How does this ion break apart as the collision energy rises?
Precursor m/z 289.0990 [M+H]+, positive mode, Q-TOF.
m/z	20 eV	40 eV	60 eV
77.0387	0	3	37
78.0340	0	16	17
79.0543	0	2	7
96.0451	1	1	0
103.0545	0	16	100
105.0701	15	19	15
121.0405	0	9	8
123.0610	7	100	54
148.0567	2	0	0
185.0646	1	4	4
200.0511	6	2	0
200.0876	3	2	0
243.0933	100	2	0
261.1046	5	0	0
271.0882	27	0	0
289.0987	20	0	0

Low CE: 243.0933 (C14H12FN2O+) most intense. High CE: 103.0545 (C8H7+) most intense.
Question: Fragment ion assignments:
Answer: 271.0882 C15H12FN2O2+; 243.0933 C14H12FN2O+; 123.0610 C8H8F+; 105.0701 C8H9+; 103.0545 C8H7+; 78.0340 C5H4N+; 77.0387 C6H5+
Question: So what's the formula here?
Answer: C15H13FN2O3
Question: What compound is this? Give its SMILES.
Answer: CC(NC(=O)c1ccnc(C(=O)O)c1)c1ccc(F)cc1
